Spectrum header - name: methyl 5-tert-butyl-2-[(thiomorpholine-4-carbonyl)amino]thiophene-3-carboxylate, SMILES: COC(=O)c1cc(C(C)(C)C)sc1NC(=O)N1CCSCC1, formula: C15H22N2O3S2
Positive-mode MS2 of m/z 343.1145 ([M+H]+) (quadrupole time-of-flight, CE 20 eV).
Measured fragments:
Moderate:
242.068, 313.087, 343.115 [C15H23N2O3S2+]
Major:
104.053 [C4H10NS+], 130.033 [C5H8NOS+], 208.043 [C10H10NO2S+], 240.070 [C11H14NO3S+], 311.089 [C14H19N2O2S2+]
